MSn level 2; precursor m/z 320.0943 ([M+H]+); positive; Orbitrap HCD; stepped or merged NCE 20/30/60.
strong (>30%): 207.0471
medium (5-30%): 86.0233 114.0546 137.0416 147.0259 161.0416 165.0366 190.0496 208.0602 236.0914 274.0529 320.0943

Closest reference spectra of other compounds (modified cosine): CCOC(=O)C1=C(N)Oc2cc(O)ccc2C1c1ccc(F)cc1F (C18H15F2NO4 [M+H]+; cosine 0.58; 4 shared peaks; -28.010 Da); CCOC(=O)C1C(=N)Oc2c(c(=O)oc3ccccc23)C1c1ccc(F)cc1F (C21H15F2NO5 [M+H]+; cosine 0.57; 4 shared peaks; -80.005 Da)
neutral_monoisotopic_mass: 319.0878
What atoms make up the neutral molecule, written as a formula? C16H17NO4S
Formula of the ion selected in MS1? C16H18NO4S+
Losses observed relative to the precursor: C2H6O (ethanol) to 274.0529
What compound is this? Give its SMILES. C1(N)=C(C(=O)OCC)C(c2cccs2)C2=C(CCCC2=O)O1
